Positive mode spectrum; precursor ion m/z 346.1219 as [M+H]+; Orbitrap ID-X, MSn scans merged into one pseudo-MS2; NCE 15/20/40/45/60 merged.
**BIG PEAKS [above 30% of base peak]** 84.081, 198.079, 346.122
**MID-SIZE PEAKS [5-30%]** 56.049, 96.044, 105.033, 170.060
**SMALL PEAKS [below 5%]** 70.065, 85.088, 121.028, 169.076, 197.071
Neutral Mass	345.1147
Candidate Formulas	C17H19N3O3S (-0.3 ppm), C9H21ClFN7O2S (-1.1 ppm), C14H20FN3O4S (-3.6 ppm), C19H20ClNO3 (+4.2 ppm), C14H26ClF2NS2 (-4.9 ppm); 37 CHNOPSFCl formulas within 5 ppm
Formula	C17H19N3O3S
Fragments	198.079 C12H10N2O+, 105.033 C7H5O+, 85.088 C5H11N+, 84.081 C5H10N+, 56.049 C3H6N+
Diagnostic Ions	105.033 = benzoyl, 84.081 = tetrahydropyridinium (piperidine type)
Smiles	O=C(Nc1cccnc1)c1cccc(S(=O)(=O)N2CCCCC2)c1
